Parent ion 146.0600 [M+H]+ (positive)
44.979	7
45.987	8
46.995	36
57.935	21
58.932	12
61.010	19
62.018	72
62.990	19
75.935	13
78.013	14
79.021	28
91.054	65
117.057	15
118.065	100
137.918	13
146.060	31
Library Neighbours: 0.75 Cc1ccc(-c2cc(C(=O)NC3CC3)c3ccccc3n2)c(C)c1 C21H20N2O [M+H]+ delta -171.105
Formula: C9H7NO
Fragments: 118.065 C8H8N+; 117.057 C8H7N+
Rdbe: 7
Np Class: Alkaloids / Tryptophan alkaloids / Simple indole alkaloids
Name: INDOLE-3-CARBOXALDEHYDE
Smiles: O=Cc1c[nH]c2ccccc12
Reported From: Isatis tinctoria, Taraxacum mongolicum and 17 more
Instrument: Orbitrap ID-X
Collision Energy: stepped or merged NCE 20/30/60
